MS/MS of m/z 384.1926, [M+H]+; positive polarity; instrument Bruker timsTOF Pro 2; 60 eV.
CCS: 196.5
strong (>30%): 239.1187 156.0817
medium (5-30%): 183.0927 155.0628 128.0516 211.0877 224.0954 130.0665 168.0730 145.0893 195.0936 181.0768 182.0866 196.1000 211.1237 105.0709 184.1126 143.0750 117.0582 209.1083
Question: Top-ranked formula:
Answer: C21H25N3O4
Question: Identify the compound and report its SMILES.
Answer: CCc1ccc(-n2nc(C(=O)N3CC(C)OC(C(=O)O)C3)c3c2CCC3)cc1
